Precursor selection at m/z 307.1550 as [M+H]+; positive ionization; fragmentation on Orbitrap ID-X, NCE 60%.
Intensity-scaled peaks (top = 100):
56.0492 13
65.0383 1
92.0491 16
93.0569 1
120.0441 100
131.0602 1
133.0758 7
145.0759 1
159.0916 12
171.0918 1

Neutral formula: C18H18N4O
List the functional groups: amide, benzene ring, pyridine, imidazole
What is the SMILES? c12ccccc1n(C1CN(C(=O)Cc3cccnc3)C1)c(C)n2
